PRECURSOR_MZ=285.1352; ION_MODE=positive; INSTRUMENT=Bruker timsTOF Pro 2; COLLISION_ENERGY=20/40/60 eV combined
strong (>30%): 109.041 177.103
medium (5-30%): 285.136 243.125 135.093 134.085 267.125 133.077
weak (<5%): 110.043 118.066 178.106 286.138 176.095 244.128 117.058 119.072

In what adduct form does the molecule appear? [M+H]+
Calculate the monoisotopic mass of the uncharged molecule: 284.1273
Precursor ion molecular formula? C15H17N4O2+
Assign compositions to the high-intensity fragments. 267.125 C15H15N4O+; 243.125 C13H15N4O+; 177.103 C10H13N2O+; 135.093 C8H11N2+; 134.085 C8H10N2+; 133.077 C8H9N2+; 118.066 C8H8N+; 109.041 C5H5N2O+
Losses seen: H2O (water) to 267.125, C2H2O (ketene) to 243.125
Formula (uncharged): C15H16N4O2
Degree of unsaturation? 10
Identify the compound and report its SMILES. c1cc2c(cc1NC(=O)c1cc(C)n[nH]1)CCN2C(C)=O
